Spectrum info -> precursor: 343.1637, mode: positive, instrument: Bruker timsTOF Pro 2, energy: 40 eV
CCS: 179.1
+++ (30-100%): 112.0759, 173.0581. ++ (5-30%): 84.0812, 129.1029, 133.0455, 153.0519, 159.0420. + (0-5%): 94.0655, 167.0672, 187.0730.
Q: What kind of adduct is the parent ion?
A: [M+H]+
Q: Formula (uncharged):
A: C17H21F3N2O2
Q: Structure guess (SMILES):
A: CC(CC(=O)N1CCC(C(N)=O)CC1)c1ccc(C(F)(F)F)cc1
